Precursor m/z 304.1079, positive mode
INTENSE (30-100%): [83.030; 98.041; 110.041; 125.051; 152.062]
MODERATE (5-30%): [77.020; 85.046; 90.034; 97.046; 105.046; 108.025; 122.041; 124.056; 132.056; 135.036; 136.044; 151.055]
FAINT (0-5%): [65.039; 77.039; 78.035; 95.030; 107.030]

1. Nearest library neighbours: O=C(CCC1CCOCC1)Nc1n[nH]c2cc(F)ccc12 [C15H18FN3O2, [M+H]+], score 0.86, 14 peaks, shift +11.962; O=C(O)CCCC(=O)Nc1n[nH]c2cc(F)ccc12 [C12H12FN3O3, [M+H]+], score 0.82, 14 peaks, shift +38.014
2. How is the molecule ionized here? [M+H]+
3. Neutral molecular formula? C13H13F4N3O
4. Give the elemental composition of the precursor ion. C13H14F4N3O+
5. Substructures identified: amide, benzene ring, pyrazole, trifluoromethyl, aryl fluoride
6. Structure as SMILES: CC(C)(CC(=O)Nc1n[nH]c2cc(F)ccc12)C(F)(F)F
7. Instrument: Bruker timsTOF Pro 2
8. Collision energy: 60 eV
9. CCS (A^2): 162.4
